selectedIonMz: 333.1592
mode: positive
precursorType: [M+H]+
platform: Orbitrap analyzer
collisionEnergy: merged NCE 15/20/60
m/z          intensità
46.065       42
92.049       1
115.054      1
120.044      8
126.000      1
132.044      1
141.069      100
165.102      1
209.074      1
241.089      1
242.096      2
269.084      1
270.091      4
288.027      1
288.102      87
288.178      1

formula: C21H20N2O2
smiles: CN(C)C(=O)c1ccccc1NC(=O)Cc1cccc2ccccc12
